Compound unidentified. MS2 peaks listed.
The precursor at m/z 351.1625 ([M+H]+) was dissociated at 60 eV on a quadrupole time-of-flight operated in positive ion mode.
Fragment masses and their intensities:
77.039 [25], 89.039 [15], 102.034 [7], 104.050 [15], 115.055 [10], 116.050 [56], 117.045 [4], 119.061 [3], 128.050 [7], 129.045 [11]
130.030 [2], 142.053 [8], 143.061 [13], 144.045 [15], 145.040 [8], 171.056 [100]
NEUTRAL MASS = 350.1543
PRECURSOR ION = C20H20FN4O+
FRAGMENTS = 171.056 C10H7N2O+, 143.061 C9H7N2+, 129.045 C8H5N2+, 116.050 C8H6N+, 115.055 C9H7+, 104.050 C7H6N+, 89.039 C7H5+, 77.039 C6H5+
DIAGNOSTIC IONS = 77.039 = phenyl
FORMULA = C20H19FN4O
RDBE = 13
GROUPS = amide; aniline nitrogen; benzene ring; piperazine; pyrazole; aryl fluoride
SMILES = O=C(c1cnn(-c2ccccc2)c1)N1CCN(c2ccccc2F)CC1
